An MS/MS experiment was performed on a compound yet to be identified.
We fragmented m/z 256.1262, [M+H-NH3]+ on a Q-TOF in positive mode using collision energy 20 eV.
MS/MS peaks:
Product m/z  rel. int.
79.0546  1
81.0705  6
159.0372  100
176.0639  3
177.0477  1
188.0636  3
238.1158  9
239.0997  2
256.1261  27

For [M+H-NH3]+ the neutral molecule weighs 256.1262 + 16.0193 = 272.1455.
Formula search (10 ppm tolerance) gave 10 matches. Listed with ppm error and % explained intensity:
C14H22ClFN2 -0.3 ppm, 92%
C12H18F2N4O +2.2 ppm, 99%
C15H17FN4 +6.4 ppm, 92%
C7H21FN6O2S +8.8 ppm, 19%
Fragment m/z 238.1158 (C12H14F2N3+) is derivable from C12H18F2N4O only; C15H17FN4 lacks the atoms for it.
C12H18F2N4O (+2.2 ppm, RDBE 5) gives the best fit to the product ions.
Proposed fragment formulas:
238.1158 C12H14F2N3+, loss of water (H2O)
159.0372 C6H5F2N2O+, loss of C6H11N
81.0705 C6H9+, loss of C6H7F2N3O
Fragmentation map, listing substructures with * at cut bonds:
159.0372 *C(=O)c1cc(C(F)F)n(C)n1
81.0705 *CC(*)(C)C1CC1
Thus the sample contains N-(1-amino-2-cyclopropylpropan-2-yl)-5-(difluoromethyl)-1-methyl-1H-pyrazole-3-carboxamide (C12H18F2N4O), drawn as c1(C(F)F)cc(C(=O)NC(C)(CN)C2CC2)nn1C.
